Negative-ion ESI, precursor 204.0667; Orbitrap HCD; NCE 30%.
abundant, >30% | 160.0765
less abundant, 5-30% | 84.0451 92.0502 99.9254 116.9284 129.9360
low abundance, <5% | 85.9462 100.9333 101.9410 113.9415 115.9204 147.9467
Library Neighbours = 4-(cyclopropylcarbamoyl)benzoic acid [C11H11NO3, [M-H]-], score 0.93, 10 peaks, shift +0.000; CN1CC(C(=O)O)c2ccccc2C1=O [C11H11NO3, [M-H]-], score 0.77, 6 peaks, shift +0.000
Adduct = [M-H]-
Candidate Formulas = C11H11NO3 (+0.4 ppm), C9H13F2NS (+1.5 ppm), C6H12ClN5O (+4.6 ppm)
Formula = C11H11NO3
Fragments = 160.0765 C10H10NO-; 92.0502 C6H6N-; 84.0451 C4H6NO-
Smiles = C(=O)(O)c1cccc(NC(=O)C2CC2)c1
Name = 3-[(cyclopropylcarbonyl)amino]benzoic acid
